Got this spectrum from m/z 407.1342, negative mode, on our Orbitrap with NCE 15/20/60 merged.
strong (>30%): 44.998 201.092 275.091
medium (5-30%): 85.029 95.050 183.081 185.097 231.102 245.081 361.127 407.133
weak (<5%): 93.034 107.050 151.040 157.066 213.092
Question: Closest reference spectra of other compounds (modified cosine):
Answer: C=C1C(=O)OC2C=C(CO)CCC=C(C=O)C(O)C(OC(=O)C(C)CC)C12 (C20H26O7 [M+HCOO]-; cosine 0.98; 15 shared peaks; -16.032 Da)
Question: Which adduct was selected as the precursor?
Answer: [M+HCOO]-
Question: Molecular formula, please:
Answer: C19H22O7
Question: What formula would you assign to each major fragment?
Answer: 361.127 C19H21O7-; 275.091 C15H15O5-; 245.081 C14H13O4-; 231.102 C14H15O3-; 201.092 C13H13O2-; 185.097 C13H13O-; 85.029 C4H5O2-; 44.998 CHO2-
Question: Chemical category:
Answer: Terpene lactones
Question: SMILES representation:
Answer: C12C=C(CO)CCC=C(C=O)C(O)C(OC(=O)C(=C)C)C1C(=C)C(=O)O2
Question: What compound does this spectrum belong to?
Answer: Deacetylorientalide
